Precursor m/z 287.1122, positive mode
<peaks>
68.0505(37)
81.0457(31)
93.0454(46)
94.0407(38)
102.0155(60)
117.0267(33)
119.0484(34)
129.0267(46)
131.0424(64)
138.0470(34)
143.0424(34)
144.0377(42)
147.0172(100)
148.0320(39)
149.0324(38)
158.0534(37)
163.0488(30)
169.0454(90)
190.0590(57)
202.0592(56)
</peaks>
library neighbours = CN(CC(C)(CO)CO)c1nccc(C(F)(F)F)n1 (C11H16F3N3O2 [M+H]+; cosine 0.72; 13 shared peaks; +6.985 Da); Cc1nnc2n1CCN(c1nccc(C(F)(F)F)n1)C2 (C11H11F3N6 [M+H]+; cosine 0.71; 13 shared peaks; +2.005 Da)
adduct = [M+H]+
formula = C12H13F3N4O
precursor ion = C12H14F3N4O+
fragments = 190.0590 C7H7F3N3+; 149.0324 C5H4F3N2+; 147.0172 C5H2F3N2+; 68.0505 C4H6N+
rdbe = 7
groups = pyrimidine, trifluoromethyl
smiles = Cc1noc(C)c1CN(C)c1nccc(C(F)(F)F)n1
instrument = Bruker timsTOF Pro 2
collision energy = 60 eV
ccs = 154.8
